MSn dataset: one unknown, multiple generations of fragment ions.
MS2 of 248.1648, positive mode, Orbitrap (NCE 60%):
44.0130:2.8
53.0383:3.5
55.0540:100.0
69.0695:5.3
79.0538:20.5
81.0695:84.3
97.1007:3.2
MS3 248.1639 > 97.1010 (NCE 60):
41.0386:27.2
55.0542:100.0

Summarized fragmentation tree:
C15H22NO2+ -(C8H9NO2)-> C7H13+
- Precursor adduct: [M+H-H2O]+
- Which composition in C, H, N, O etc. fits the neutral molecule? C15H23NO3
- Enter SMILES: O=C(NC1CCC(C)CC1)C1CC=CCC1C(=O)O
